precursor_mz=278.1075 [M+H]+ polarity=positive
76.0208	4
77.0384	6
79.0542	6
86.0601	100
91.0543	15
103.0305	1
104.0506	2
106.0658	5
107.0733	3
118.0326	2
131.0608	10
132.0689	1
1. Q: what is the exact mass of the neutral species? 277.0997
2. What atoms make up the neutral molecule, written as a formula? C12H15N5OS
3. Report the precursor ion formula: C12H16N5OS+
4. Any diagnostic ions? 77.0384 = phenyl
5. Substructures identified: amide; thioether; benzene ring
6. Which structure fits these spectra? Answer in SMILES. C(C)(=O)NCCSc1nnnn1-c1ccc(C)cc1
7. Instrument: Bruker timsTOF Pro 2
8. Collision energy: 60 eV
9. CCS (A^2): 160.6
